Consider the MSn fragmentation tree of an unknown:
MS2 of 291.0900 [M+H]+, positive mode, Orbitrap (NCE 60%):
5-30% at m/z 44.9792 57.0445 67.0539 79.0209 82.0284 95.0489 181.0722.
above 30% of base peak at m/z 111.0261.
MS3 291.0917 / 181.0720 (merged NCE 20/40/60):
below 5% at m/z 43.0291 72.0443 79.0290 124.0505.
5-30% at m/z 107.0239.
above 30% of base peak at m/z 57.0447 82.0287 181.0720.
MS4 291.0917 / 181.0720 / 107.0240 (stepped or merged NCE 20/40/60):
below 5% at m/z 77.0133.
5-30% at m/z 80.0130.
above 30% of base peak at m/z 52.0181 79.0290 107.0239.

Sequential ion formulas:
C13H15N4O2S+, minus C6H6S gives C7H9N4O2+, minus C2H6N2O gives C5H3N2O+
1. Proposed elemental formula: C13H14N4O2S
2. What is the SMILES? CC(Nc1c(C#N)c(=O)n(C)c(=O)n1C)c1ccsc1
3. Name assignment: 1,3-dimethyl-2,4-dioxo-6-{[1-(thiophen-3-yl)ethyl]amino}-1,2,3,4-tetrahydropyrimidine-5-carbonitrile
